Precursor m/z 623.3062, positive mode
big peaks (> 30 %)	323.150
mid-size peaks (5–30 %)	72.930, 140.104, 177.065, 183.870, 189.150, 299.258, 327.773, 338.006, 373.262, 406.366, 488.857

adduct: [2M+Na]+
neutral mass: 300.1586
formula: C16H20N4O2
smiles: CCc1ccc(C(=O)N2CCC(Nc3cccnn3)CC2)o1
instrument: Bruker timsTOF Pro 2
collision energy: 60 eV
ccs: 238.0
